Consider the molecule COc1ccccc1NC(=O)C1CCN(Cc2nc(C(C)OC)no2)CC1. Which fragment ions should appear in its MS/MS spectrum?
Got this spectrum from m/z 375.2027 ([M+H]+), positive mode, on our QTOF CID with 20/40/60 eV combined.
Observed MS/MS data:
#1 96.0815 21 C6H10N+
#2 124.0762 6 C7H10NO+
#3 136.0761 4 C8H10NO+
#4 204.1024 11 C12H14NO2+
#5 247.1453 100 C14H19N2O2+
#6 252.1349 6 C12H18N3O3+
#7 317.1617 4 C16H21N4O3+
#8 375.2035 4 C19H27N4O4+
